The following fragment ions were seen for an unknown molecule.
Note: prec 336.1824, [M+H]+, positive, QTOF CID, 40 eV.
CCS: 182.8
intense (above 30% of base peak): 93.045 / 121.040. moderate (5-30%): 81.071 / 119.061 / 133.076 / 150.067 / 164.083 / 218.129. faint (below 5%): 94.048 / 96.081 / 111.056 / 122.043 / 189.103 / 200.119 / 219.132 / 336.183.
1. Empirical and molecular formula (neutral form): C19H21N5O
2. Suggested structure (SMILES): Cc1cnc(C(=O)N2CCCC(Cn3cnc4ccccc43)C2)cn1
